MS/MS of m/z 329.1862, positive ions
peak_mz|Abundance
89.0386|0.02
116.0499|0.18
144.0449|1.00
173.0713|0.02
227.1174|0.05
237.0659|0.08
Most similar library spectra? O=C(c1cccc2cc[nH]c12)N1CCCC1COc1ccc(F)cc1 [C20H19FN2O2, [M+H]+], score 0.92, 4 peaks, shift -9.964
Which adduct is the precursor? [M+H]+
Formula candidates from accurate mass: C11H26ClFN6O2 (-0.2 ppm), C19H24N2O3 (+0.7 ppm), C17H26F2N2S (+1.4 ppm), C12H30ClN4O2P (-1.7 ppm), C18H29ClO3 (-4.9 ppm); 37 CHNOPSFCl formulas within 10 ppm
MolecularFormula: C19H24N2O3
MS2 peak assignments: 227.1174 C14H15N2O+, 144.0449 C9H6NO+, 116.0499 C8H6N+
Calc. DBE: 9
Suggested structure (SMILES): C1(OCC2CCCO2)CCN(C(=O)c2ccc(C#N)cc2C)CC1
Which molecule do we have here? 3-methyl-4-{4-[(oxolan-2-yl)methoxy]piperidine-1-carbonyl}benzonitrile
Which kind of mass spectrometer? Bruker timsTOF Pro 2
Which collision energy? 40 eV
Collision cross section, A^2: 179.6
